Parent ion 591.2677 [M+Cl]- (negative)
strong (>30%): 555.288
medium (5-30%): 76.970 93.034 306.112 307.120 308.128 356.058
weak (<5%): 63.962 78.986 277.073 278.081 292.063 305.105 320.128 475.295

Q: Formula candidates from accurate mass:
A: C25H50Cl2N4O3S (+0.4 ppm), C21H42F6N6O2S (-2.0 ppm), C20H45Cl2F3N8O2 (-2.1 ppm), C31H44N2O5S (+2.2 ppm), C23H47Cl2FN8S (-4.0 ppm); 137 CHNOPSFCl formulas within 5 ppm
Q: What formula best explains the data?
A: C31H44N2O5S
Q: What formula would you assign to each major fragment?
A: 555.288 C31H43N2O5S-; 356.058 C18H14NO5S-; 76.970 CHO2S-
Q: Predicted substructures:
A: ketone, tertiary amine, aniline nitrogen, sulfonamide, benzene ring, furan
Q: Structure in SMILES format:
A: CCCCc1oc2ccc(NS(C)(=O)=O)cc2c1C(=O)c1ccc(OCCCN(CCCC)CCCC)cc1
Q: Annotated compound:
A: Dronedarone
Q: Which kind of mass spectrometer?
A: Orbitrap ID-X
Q: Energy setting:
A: merged NCE 15/20/60
